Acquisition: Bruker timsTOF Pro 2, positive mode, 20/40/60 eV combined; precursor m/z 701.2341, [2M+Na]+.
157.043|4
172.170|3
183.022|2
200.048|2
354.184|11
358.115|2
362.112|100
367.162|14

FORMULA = C18H17N3O4
FRAGMENTS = 362.112 C18H17N3NaO4+
GROUPS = amide; methoxy; benzene ring; furan
SMILES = C1(c2ccc(OC)cc2)CC1C(=O)NCc1noc(-c2ccco2)n1
